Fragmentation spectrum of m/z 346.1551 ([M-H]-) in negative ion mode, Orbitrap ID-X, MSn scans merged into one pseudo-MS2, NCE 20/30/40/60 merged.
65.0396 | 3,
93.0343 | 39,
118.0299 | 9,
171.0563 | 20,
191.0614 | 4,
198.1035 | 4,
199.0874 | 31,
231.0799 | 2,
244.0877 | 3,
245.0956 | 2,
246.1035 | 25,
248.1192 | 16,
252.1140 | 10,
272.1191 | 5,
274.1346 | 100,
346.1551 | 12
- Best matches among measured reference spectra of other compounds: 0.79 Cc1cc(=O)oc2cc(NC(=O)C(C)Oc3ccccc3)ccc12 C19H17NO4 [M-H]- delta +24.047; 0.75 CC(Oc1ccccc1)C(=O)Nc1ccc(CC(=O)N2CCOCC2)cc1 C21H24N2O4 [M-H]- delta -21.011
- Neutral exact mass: 347.1634
- Neutral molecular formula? C21H21N3O2
- Seeing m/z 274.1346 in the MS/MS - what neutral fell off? C3H4O2
- Enter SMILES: CC(Oc1ccccc1)C(=O)Nc1cccc(-c2cnc3n2CCC3)c1
